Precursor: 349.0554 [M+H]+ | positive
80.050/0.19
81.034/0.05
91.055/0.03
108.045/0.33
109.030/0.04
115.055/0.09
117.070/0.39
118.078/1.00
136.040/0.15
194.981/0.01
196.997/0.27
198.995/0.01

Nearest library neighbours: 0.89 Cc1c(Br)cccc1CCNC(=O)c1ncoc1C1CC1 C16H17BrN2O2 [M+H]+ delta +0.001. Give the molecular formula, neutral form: C16H17BrN2O2. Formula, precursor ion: C16H18BrN2O2+. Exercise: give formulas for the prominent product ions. 196.997 C9H10Br+, 118.078 C9H10+, 117.070 C9H9+, 108.045 C6H6NO+, 80.050 C5H6N+. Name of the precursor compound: N-[2-(3-bromo-2-methylphenyl)ethyl]-4-cyclopropyl-1,3-oxazole-5-carboxamide. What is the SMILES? Cc1c(Br)cccc1CCNC(=O)c1ocnc1C1CC1. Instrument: Bruker timsTOF Pro 2. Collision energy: 40 eV. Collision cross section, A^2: 168.3.
